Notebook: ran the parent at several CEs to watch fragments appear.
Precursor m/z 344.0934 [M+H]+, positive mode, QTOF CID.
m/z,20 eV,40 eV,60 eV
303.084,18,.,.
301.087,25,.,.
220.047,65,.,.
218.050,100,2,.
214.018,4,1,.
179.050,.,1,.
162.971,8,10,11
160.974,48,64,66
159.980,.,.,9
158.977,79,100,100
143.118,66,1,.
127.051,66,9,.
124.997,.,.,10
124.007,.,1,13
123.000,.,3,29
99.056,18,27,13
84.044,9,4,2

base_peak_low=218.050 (C10H14Cl2N+); base_peak_high=158.977 (C7H5Cl2+)
Fragments	301.087 C14H19Cl2N2O+; 218.050 C10H14Cl2N+; 158.977 C7H5Cl2+; 143.118 C7H15N2O+; 127.051 C5H7N2O2+; 123.000 C7H4Cl+; 99.056 C4H7N2O+
Formula	C15H19Cl2N3O2
Smiles	CC(C)N(Cc1ccc(Cl)c(Cl)c1)C(=O)C1(NC(N)=O)CC1
